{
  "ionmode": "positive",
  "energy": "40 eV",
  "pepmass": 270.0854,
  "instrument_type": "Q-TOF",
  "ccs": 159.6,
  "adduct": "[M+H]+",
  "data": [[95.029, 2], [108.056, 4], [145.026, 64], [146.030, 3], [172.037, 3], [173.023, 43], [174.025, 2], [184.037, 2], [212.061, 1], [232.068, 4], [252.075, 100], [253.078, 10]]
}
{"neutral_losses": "H2O (water) to 252.075", "formula": "C12H10F3N3O", "smiles": "c1(C(=O)Nc2ccn(C)n2)cccc(C(F)(F)F)c1"}
